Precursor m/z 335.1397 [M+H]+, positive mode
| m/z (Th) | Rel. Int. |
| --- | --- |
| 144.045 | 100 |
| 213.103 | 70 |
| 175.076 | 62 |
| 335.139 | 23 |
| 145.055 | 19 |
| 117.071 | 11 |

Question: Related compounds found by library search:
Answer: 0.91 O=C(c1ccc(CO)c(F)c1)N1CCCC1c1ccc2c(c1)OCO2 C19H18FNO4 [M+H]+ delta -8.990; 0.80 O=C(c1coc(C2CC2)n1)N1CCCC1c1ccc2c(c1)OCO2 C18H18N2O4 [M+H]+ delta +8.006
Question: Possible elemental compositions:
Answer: C13H18N8OS (0.0 ppm), C20H18N2O3 (+2.0 ppm), C12H22N4O5S (+4.0 ppm), C10H24F2N4O2S2 (+4.6 ppm), C8H24FN6O3PS (-8.4 ppm); 64 CHNOPSFCl formulas within 10 ppm
Question: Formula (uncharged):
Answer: C20H18N2O3
Question: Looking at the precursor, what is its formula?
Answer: C20H19N2O3+
Question: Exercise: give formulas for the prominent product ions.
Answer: 213.103 C13H13N2O+; 175.076 C11H11O2+; 144.045 C9H6NO+
Question: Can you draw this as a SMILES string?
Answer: N#CCc1cccc(C(=O)N2CCCC2c2ccc3c(c2)OCO3)c1
Question: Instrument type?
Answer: Bruker timsTOF Pro 2
Question: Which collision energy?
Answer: 20 eV
Question: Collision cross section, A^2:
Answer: 174.8
